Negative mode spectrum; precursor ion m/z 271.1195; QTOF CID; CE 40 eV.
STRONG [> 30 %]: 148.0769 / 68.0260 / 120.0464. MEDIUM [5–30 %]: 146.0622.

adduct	[M-H]-
formula	C14H16N4O2
fragments	148.0769 C9H10NO-, 120.0464 C7H6NO-, 68.0260 C2H2N3-
smiles	Oc1cccc2c1N(C(=O)C(C)n1cncn1)CCC2
